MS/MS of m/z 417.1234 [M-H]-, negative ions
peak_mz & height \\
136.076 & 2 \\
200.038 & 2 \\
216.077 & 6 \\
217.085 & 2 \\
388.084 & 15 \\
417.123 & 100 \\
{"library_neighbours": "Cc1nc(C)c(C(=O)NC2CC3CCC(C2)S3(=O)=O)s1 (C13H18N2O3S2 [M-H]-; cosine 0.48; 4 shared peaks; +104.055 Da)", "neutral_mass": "418.1311", "candidate_formulas": "C19H22N4O5S (-1.0 ppm), C12H22N10O3S2 (-2.6 ppm), C11H21ClF2N8O5 (+3.7 ppm), C11H22Cl2F2N10O (-3.9 ppm), C16H29ClF2N2O2S2 (-4.8 ppm); 106 CHNOPSFCl formulas within 5 ppm", "formula": "C19H22N4O5S", "precursor_ion": "C19H21N4O5S-", "smiles": "CCOc1ccc(NS(=O)(=O)c2cc(-c3[nH]ncc3C(=O)N(C)C)oc2C)cc1", "name": "5-{4-[(4-ETHOXYPHENYL)SULFAMOYL]-5-METHYLFURAN-2-YL}-N,N-DIMETHYL-1H-PYRAZOLE-4-CARBOXAMIDE", "instrument": "Orbitrap ID-X", "collision_energy": "NCE 20%"}
